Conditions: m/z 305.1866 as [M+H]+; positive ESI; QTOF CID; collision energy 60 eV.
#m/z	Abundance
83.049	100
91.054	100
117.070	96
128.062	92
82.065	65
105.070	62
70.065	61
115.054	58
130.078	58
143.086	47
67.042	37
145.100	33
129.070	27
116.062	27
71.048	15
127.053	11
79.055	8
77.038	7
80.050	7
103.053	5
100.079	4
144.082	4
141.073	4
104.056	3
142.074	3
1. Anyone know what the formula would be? C17H24N2O3
2. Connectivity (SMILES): CC1(CNC(=O)NCC2(O)CCOC2)Cc2ccccc2C1
